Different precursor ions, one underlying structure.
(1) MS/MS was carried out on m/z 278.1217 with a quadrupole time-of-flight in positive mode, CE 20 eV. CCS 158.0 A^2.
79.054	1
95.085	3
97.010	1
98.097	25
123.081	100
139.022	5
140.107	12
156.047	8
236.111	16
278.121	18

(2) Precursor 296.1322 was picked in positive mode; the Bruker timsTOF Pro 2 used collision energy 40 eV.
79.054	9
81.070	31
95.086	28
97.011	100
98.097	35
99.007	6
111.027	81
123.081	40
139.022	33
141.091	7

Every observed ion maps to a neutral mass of 295.1250 from 278.1217 as [M+H-H2O]+, 295.1249 from 296.1322 as [M+H]+.
{"formula": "C15H21NO3S", "fragments": "from the [M+H-H2O]+ precursor, 236.111 C13H18NOS+, 156.047 C7H10NOS+, 140.107 C8H14NO+, 123.081 C8H11O+, 98.097 C6H12N+", "name": "2-{1-[3-(thiophen-3-yl)propanamido]cyclohexyl}acetic acid", "smiles": "O=C(O)CC1(NC(=O)CCc2ccsc2)CCCCC1"}
